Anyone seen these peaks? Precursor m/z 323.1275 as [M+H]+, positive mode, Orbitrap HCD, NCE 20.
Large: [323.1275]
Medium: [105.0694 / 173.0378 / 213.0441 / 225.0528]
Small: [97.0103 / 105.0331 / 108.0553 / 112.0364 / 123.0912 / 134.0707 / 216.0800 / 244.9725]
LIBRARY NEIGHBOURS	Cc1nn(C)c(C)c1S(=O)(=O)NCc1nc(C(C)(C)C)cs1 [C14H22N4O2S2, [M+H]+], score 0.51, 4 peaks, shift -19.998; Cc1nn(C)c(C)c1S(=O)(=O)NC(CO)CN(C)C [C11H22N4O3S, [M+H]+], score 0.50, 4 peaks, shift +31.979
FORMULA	C13H18N6O2S
FRAGMENTS	216.0800 C8H14N3O2S+; 213.0441 C7H9N4O2S+; 173.0378 C6H9N2O2S+; 134.0707 C7H8N3+; 108.0553 C5H6N3+
RDBE	8
GROUPS	sulfonamide, pyrazole
SMILES	Cc1nn(C)c(C)c1S(=O)(=O)NC1CN(c2cnccn2)C1
NAME	1,3,5-trimethyl-N-[1-(pyrazin-2-yl)azetidin-3-yl]-1H-pyrazole-4-sulfonamide
